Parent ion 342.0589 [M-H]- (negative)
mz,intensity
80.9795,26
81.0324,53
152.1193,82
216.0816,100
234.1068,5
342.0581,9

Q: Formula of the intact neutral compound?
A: C13H17N3O4S2
Q: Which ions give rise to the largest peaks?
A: 216.0816 C8H14N3O2S-; 152.1193 C8H14N3-; 80.9795 C4HS-
Q: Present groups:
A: carboxylic acid, sulfonamide, thiophene, pyrazole
Q: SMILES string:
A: CC(C)CCn1ccc(NS(=O)(=O)c2cc(C(=O)O)cs2)n1
Q: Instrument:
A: Bruker timsTOF Pro 2
Q: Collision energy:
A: stepped 20/40/60 eV
Q: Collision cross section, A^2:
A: 170.5
